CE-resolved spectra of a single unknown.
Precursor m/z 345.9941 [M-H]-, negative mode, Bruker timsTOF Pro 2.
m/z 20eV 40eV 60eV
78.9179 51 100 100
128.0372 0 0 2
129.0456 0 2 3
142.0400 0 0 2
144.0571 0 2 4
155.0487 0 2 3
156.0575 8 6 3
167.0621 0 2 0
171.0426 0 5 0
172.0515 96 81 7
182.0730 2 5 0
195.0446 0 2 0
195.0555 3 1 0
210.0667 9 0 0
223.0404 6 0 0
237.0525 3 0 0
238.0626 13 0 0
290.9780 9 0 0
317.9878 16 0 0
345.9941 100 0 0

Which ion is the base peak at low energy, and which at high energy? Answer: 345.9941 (C13H9BrN5O2-) and 78.9179 (Br-), respectively.
Annotate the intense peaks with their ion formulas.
78.9179 Br-
Molecular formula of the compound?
C13H10BrN5O2
Structure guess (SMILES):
Cc1ccc(-n2cnnn2)cc1NC(=O)c1ccc(Br)o1
